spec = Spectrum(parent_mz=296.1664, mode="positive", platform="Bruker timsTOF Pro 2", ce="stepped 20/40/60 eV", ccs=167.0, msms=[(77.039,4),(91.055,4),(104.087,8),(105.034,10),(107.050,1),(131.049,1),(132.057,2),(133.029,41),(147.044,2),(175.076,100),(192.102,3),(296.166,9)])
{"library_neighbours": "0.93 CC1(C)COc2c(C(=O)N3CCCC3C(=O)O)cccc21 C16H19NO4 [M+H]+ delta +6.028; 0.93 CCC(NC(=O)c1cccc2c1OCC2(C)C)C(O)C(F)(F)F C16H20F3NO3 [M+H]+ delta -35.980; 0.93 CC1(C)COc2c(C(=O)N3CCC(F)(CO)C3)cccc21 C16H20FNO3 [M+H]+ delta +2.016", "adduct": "[M+H]+", "neutral_mass": "295.1584", "candidate_formulas": "C16H22FNO3 (+2.5 ppm), C16H25NO2S (-5.0 ppm), C10H23FN5O2P (+6.0 ppm), C11H20F3N5O (-9.7 ppm); 18 CHNOPSFCl formulas within 10 ppm", "formula": "C16H22FNO3", "diagnostic_ions": "105.034 = benzoyl; 91.055 = benzyl/tropylium", "smiles": "CC(CO)(CCF)NC(=O)c1cccc2c1OC(C)(C)C2"}
